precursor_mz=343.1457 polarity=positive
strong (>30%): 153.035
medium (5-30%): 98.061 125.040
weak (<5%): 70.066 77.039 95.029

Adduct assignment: [M+H]+
Formulas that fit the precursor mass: C19H19FN2O3 (+1.3 ppm), C16H24Cl2N4 (+1.8 ppm), C14H23ClN6S (-2.7 ppm), C14H28ClFN2S2 (+5.2 ppm), C27H18 (-7.1 ppm); 64 CHNOPSFCl formulas within 10 ppm
Which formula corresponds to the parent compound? C19H19FN2O3
Annotate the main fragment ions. 153.035 C8H6FO2+, 125.040 C7H6FO+, 98.061 C5H8NO+
Q: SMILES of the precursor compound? COc1cc(C(=O)Nc2ccc(CN3CCCC3=O)cc2)ccc1F
MS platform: Bruker timsTOF Pro 2
Which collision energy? 40 eV
CCS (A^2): 189.9
